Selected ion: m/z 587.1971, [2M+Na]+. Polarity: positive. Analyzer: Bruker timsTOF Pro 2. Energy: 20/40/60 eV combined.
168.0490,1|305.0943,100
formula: C13H18N2O3S
